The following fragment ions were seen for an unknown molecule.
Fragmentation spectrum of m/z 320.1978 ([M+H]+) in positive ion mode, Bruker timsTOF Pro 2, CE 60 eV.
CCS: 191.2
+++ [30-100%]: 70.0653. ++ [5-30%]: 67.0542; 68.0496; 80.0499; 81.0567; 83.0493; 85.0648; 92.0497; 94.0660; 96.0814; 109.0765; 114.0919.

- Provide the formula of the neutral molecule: C17H25N3O3
- Inferred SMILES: CC(C)C(=O)Nc1ccc(NC(=O)CNCC2CCCO2)cc1
